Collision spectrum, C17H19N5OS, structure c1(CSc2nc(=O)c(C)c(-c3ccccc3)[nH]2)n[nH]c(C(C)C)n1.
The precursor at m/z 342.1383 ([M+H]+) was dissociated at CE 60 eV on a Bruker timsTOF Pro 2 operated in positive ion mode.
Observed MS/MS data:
m/z 115.055 ab 100, m/z 117.071 ab 100, m/z 219.059 ab 38 annotation C11H11N2OS+, m/z 85.970 ab 32, m/z 202.033 ab 28 annotation C11H8NOS+, m/z 80.050 ab 27, m/z 160.076 ab 22, m/z 91.055 ab 21
